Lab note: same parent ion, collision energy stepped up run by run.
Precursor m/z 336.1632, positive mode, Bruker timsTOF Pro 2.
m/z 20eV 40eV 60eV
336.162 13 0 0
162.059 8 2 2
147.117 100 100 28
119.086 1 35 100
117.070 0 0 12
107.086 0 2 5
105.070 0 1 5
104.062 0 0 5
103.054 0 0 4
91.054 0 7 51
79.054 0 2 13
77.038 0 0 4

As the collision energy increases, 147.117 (C11H15+) gives way to 119.086 (C9H11+) as the dominant ion.
1. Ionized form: [M+H]+
2. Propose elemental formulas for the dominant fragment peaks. 147.117 C11H15+; 119.086 C9H11+; 117.070 C9H9+; 91.054 C7H7+; 79.054 C6H7+
3. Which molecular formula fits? C18H25NO3S
4. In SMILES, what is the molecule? c1cc(CC)ccc1C(C)(C)C(=O)N1CC2CS(=O)(=O)CC2C1
